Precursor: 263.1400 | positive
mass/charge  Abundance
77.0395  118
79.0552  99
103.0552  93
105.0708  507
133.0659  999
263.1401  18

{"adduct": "[M+H]+", "neutral_mass": "262.1317", "candidate_formulas": "C12H23O4P (-2.6 ppm), C14H18N2O3 (+3.7 ppm), C11H22N2O3S (-9.1 ppm), C7H15FN8O2 (+9.6 ppm); 13 CHNOPSFCl formulas within 10 ppm", "formula": "C14H18N2O3", "fragments": "133.0659 C9H9O+, 105.0708 C8H9+, 103.0552 C8H7+, 77.0395 C6H5+", "smiles": "Cc1cccc(C)c1C(=O)N1CCC(O)(C(N)=O)C1", "instrument": "Bruker timsTOF Pro 2", "collision_energy": "20/40/60 eV combined", "ccs": "157.3"}
